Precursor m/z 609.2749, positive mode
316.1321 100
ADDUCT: [2M+Na]+
FORMULA: C16H20FNO3
PRECURSOR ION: C32H40F2N2NaO6+
INSTRUMENT: Bruker timsTOF Pro 2
COLLISION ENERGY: 40 eV
CCS: 241.6
